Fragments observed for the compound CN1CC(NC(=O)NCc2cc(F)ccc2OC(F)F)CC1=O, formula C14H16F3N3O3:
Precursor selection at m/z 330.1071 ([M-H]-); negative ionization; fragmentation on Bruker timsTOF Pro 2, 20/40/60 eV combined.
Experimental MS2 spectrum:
(111.025) 18
(124.031) 36
(140.051) 100
(140.058) 28
(183.058) 9
(183.062) 8
(280.108) 10
(280.115) 16
